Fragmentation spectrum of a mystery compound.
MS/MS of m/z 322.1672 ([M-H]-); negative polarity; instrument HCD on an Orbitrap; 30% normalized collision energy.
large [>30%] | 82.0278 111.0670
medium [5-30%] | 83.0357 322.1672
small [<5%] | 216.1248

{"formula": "C18H21N5O", "smiles": "CCOc1ccc(CNc2ccc(CNc3ncn[nH]3)cc2)cc1"}
